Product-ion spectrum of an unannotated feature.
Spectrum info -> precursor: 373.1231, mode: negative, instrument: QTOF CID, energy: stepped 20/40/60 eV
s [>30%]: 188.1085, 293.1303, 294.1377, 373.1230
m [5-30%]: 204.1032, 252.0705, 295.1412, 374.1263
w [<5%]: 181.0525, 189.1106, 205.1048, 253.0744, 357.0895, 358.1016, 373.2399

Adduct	[M-H]-
Neutral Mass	374.1300
Precursor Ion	C19H21N2O4S-
Fragments	358.1016 C18H18N2O4S-; 252.0705 C12H14NO3S-; 188.1085 C12H14NO-
Neutral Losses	CH3 (a methyl radical) to 358.1016
Formula	C19H22N2O4S
Rdbe	10
Groups	amide; methoxy; aniline nitrogen; sulfonamide; benzene ring; piperidine
Smiles	COc1ccccc1NS(=O)(=O)c1ccc(C(=O)N2CCCCC2)cc1
